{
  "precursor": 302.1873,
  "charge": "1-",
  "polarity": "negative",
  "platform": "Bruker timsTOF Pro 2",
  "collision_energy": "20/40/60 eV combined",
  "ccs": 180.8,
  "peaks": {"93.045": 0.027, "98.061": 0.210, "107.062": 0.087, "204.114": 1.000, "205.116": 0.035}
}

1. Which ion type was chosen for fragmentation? [M-H]-
2. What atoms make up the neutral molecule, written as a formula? C17H25N3O2
3. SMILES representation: O=C(CC1(O)CCCCC1)NC1CCN(c2ccccn2)C1
4. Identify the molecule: 2-(1-hydroxycyclohexyl)-N-[1-(pyridin-2-yl)pyrrolidin-3-yl]acetamide
